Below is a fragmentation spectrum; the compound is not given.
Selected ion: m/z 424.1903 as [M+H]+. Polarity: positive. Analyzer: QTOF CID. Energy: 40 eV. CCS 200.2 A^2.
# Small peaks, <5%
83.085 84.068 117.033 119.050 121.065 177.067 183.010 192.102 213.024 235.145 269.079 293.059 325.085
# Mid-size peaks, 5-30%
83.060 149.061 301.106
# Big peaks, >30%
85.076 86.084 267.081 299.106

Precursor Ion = C20H30N3O5S+
Fragments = 299.106 C13H19N2O4S+, 86.084 C4H10N2+, 85.076 C4H9N2+
Formula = C20H29N3O5S
Rdbe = 8
Groups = ester, methoxy, sulfonamide, urea, benzene ring, piperazine
Smiles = COC(=O)c1ccc(C)c(S(=O)(=O)N2CCN(C(=O)NC3CCCCC3)CC2)c1
